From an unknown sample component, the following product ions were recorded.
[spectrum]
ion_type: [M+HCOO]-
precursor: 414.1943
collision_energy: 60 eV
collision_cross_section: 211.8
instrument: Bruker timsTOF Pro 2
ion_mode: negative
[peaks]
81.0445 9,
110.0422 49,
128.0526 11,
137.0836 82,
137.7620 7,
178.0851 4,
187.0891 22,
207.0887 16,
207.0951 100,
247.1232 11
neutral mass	369.1965
precursor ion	C21H25FN5O3-
fragments	207.0951 C11H12FN2O-, 137.0836 C6H9N4-, 110.0422 C6H5FN-
formula	C20H24FN5O
groups	amide; aniline nitrogen; benzene ring; pyrrolidine; aryl fluoride
smiles	O=C(NCc1nnc(C2CC2)n1C1CC1)C1CCN(c2ccccc2F)C1
